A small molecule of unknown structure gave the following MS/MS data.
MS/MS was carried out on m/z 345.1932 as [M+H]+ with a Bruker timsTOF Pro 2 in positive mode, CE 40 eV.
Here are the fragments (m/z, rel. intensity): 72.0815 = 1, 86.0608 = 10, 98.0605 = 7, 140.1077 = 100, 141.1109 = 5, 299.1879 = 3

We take [M+H]+, so the intact neutral weighs 345.1932 - 1.0073 = 344.1859 Da.
Mass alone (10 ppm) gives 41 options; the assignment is C18H24N4O3, error +3.1 ppm, RDBE 9.
Consistent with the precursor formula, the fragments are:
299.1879 C17H23N4O+, loss of CH2O2
140.1077 C8H14NO+, loss of C10H11N3O2
98.0605 C5H8NO+, loss of C13H17N3O2
86.0608 C4H8NO+, loss of C14H17N3O2
Solution: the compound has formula C18H24N4O3 and SMILES Cc1ccc(-c2n[nH]c(NC(=O)C(C(C)C)N3CCCC3=O)c2C)o1.
